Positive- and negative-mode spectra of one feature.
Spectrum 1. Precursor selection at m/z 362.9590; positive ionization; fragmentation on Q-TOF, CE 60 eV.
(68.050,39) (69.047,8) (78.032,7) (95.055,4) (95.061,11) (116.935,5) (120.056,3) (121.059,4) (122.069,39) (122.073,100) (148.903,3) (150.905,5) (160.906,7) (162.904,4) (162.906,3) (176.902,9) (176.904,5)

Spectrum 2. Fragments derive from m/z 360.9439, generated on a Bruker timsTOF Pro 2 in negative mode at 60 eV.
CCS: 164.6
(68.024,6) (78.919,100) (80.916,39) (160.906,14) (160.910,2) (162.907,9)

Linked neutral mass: 361.9517 from 362.9590 as [M+H]+, 361.9512 from 360.9439 as [M-H]-
MolecularFormula:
C10H11BrN4O2S2
Label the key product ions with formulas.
from the [M-H]- precursor, 160.906 C4H2BrS-, 78.919 Br-, 68.024 C2H2N3-
Molecular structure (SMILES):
O=S(=O)(NC1CCCn2ncnc21)c1sccc1Br
Putative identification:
3-bromo-N-{5H,6H,7H,8H-[1,2,4]triazolo[1,5-a]pyridin-8-yl}thiophene-2-sulfonamide
